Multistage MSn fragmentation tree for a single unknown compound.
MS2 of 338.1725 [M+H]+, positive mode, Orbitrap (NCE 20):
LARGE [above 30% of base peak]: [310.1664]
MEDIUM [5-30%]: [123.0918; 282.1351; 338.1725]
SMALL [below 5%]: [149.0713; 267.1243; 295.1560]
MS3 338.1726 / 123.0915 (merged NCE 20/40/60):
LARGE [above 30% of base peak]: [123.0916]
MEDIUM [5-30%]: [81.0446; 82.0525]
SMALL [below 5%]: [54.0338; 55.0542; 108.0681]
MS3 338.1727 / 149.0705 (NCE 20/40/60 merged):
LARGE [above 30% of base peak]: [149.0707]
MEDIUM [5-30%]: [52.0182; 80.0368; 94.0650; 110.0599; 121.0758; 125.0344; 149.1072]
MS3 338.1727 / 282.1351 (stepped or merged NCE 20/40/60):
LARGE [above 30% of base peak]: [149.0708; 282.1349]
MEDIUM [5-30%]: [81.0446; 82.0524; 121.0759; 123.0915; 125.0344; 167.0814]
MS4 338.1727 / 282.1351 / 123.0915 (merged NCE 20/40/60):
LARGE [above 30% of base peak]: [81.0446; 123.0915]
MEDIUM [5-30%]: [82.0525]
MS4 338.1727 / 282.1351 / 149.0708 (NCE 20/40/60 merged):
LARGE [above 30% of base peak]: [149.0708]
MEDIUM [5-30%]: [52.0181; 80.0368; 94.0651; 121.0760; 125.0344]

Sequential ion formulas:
C17H20N7O+, minus C10H9N5O gives C7H11N2+
C17H20N7O+, minus C9H11N5 gives C8H9N2O+
C17H20N7O+, minus C2H4N2 gives C15H16N5O+, minus C8H5N3O gives C7H11N2+
C17H20N7O+, minus C2H4N2 gives C15H16N5O+, minus C7H7N3 gives C8H9N2O+
From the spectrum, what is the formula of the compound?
C17H19N7O
Enter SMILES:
N(C(=O)c1cnc2n1CCCC2)c1cccc(-c2nnnn2CC)c1
